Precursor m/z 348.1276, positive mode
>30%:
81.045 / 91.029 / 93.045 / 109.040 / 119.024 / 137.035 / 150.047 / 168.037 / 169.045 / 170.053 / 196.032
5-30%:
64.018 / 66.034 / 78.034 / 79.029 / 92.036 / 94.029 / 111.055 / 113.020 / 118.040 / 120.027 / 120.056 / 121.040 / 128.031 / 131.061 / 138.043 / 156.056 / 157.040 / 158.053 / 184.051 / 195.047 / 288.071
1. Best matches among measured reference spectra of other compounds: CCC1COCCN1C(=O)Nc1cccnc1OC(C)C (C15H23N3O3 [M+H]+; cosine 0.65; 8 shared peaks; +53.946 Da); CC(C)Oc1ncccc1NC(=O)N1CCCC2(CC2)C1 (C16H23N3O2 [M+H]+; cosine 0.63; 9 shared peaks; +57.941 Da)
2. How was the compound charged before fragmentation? [M+H]+
3. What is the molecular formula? C16H15F2N5O2
4. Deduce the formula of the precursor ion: C16H16F2N5O2+
5. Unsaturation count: 11
6. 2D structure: CC(C)Oc1ncccc1NC(=O)c1ccc2nnc(C(F)F)n2c1
7. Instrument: Bruker timsTOF Pro 2
8. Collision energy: 60 eV
9. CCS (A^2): 183.6
